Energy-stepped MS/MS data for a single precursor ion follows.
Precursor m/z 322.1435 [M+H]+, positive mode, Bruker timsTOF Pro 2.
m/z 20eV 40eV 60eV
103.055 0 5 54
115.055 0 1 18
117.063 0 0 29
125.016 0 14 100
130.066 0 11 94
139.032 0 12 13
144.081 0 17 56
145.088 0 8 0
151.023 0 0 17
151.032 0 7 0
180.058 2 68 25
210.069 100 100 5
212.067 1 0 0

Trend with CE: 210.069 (C11H13ClNO+) dominant early, 125.016 (C7H6Cl+) dominant late.
Major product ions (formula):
210.069 C11H13ClNO+, 180.058 C10H11ClN+, 144.081 C10H10N+, 139.032 C8H8Cl+, 130.066 C9H8N+, 125.016 C7H6Cl+, 115.055 C9H7+, 103.055 C8H7+
Formula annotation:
C15H20ClN5O
Propose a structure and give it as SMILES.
CCCn1nnnc1CN1CCOC(c2ccccc2Cl)C1
Proposed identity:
2-(2-chlorophenyl)-4-[(1-propyl-1H-1,2,3,4-tetrazol-5-yl)methyl]morpholine
